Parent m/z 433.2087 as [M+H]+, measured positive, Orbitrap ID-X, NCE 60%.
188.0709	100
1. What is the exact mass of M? 432.2009
2. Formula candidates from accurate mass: C21H28N4O6 (+1.2 ppm), C14H31ClF2N8OS (+3.7 ppm), C20H37N2O2PS2 (-4.6 ppm); 77 CHNOPSFCl formulas within 5 ppm
3. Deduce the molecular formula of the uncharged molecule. C21H28N4O6
4. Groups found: carboxylic acid; amide; primary amine; aniline nitrogen; benzene ring
5. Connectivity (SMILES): Cc1c(CC(=O)NCCCCC(NC(=O)C(C)N)C(=O)O)c(=O)oc2cc(N)ccc12
6. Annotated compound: D-Ala-Lys-AMCA
